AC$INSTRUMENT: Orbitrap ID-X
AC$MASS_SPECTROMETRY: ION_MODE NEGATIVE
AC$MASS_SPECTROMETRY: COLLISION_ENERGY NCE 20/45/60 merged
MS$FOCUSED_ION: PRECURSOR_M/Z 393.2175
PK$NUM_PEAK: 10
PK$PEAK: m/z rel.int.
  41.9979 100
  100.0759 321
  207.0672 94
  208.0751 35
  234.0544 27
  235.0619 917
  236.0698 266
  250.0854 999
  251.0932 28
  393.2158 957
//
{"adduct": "[M-H]-", "neutral_mass": "394.2256", "formula": "C24H30N2O3", "fragments": "250.0854 C16H12NO2-, 208.0751 C14H10NO-, 100.0759 C5H10NO-, 41.9979 CNO-", "smiles": "c1[nH]c2ccccc2c1C(CNC(=O)CC(C)C)c1ccc(OCC)c(OC)c1"}
